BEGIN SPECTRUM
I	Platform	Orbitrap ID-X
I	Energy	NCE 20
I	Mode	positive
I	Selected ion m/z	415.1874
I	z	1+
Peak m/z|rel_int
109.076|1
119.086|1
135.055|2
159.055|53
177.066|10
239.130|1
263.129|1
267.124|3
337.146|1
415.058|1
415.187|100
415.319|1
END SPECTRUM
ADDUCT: [M+H]+
FORMULA: C23H22N6O2
SMILES: Cc1cc(NC(=O)c2nn(C)c3ccccc23)ccc1NC(=O)c1cnc2n1CCC2
